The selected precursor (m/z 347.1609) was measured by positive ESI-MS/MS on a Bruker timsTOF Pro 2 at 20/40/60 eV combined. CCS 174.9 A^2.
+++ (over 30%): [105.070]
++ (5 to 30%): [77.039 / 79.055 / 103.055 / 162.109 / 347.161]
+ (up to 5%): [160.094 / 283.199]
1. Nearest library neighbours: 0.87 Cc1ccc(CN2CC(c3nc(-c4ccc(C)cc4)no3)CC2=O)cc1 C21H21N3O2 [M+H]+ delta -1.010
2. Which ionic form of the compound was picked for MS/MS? [M+H]+
3. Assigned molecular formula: C16H24F2N2O2S
4. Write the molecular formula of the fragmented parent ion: C16H25F2N2O2S+
5. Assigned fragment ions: 162.109 C8H14F2N+, 160.094 C8H12F2N+
6. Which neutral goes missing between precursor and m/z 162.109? C8H11NO2S
7. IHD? 5
8. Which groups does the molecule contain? tertiary amine, sulfonamide, benzene ring, piperidine
9. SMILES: Cc1cccc(CS(=O)(=O)NCC2CCN(CC(F)F)CC2)c1
10. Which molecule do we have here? N-{[1-(2,2-difluoroethyl)piperidin-4-yl]methyl}-1-(3-methylphenyl)methanesulfonamide
